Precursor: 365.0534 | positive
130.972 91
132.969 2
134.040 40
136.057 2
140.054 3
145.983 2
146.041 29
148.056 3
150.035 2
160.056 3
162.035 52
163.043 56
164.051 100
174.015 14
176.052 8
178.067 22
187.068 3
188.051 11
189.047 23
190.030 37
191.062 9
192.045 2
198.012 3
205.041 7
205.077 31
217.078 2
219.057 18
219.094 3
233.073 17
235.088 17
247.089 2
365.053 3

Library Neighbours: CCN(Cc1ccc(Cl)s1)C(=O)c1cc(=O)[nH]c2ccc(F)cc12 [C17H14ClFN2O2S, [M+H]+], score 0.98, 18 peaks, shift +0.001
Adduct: [M+H]+
Neutral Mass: 364.0449
Candidate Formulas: C17H14ClFN2O2S (+3.5 ppm), C17H8N4O6 (+4.8 ppm), C20H13ClN2OS (+6.6 ppm); 160 CHNOPSFCl formulas within 10 ppm
Formula: C17H14ClFN2O2S
Fragments: 164.051 C9H7FNO+, 162.035 C9H5FNO+, 130.972 C5H4ClS+
Smiles: c12cc(F)ccc1c(C(=O)N(CC)Cc1ccc(Cl)s1)cc(=O)[nH]2
Instrument: Bruker timsTOF Pro 2
Collision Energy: 40 eV
Ccs: 181.0
